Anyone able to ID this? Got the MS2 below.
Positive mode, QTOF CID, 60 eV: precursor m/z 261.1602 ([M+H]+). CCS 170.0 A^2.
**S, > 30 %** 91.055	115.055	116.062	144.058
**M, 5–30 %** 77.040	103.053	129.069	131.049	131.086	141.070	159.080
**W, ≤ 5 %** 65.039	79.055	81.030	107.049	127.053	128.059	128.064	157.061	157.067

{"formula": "C15H20N2O2", "smiles": "c1(C(C)NC(=O)CN(C)C)oc2ccccc2c1C"}
